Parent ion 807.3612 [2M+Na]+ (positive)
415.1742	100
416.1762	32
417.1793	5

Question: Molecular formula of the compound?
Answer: C22H24N4O3
Question: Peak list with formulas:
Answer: 415.1742 C22H24N4NaO3+
Question: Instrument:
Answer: Bruker timsTOF Pro 2
Question: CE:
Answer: 20/40/60 eV combined
Question: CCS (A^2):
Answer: 277.7
